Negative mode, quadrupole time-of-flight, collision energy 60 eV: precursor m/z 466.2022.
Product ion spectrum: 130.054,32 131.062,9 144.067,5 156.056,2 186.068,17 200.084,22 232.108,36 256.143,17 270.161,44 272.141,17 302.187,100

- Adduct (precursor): [M+HCOO]-
- Assigned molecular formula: C21H31N3O4S
- Assigned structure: CCC(CC)N(CCOC)C(=O)c1ccc2c(c1)nc(C)n2C1CCS(=O)(=O)C1
